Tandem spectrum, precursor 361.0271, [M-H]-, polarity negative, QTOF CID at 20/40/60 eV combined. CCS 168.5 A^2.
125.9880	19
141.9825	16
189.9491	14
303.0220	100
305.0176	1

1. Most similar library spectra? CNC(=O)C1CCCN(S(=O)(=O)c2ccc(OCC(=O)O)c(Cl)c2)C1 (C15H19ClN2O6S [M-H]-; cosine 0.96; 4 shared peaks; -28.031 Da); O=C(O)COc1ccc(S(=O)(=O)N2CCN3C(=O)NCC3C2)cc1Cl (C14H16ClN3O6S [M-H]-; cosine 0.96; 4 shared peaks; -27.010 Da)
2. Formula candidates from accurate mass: C13H15ClN2O6S (+1.2 ppm), C10H14F3N2O5PS (+8.5 ppm), C16H15N2O2PS2 (+8.6 ppm), C14H5F3N6O3 (-8.7 ppm), C22H9ClF2O (+9.3 ppm); 174 CHNOPSFCl formulas within 10 ppm
3. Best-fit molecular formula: C13H15ClN2O6S
4. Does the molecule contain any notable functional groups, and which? carboxylic acid, lactam, sulfonamide, benzene ring, piperazine, aryl chloride
5. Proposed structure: CC1CN(S(=O)(=O)c2ccc(OCC(=O)O)c(Cl)c2)CC(=O)N1
